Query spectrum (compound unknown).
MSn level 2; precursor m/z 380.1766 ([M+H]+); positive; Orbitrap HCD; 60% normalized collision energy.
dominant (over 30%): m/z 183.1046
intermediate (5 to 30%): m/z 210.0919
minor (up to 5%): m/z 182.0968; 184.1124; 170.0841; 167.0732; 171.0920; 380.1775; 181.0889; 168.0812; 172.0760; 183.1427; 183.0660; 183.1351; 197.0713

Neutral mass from [M+H]+: 380.1766 - 1.0073 = 379.1693 Da.
The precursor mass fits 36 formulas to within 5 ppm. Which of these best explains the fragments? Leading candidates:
C22H22FN3O2 -0.7 ppm, 99%
C17H23ClFN7 +1.5 ppm, 99%
C25H21N3O +2.3 ppm, 99%
C15H19F2N9O +3.3 ppm, 99%
C19H23F2N3O3 -3.8 ppm, 99%
Coverage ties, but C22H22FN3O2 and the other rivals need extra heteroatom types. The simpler C25H21N3O is right (+2.3 ppm; RDBE 17).
Working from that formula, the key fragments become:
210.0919 C14H12NO+, loss of C11H10N2
184.1124 C13H14N+, loss of C12H8N2O
183.1046 C13H13N+, loss of C12H9N2O
182.0968 C13H12N+, loss of C12H10N2O
Identification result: Wnt-C59 (C25H21N3O) with SMILES Cc1cc(-c2ccc(CC(=O)Nc3ccc(-c4cccnc4)cc3)cc2)ccn1.
What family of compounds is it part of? Phenylpyridines
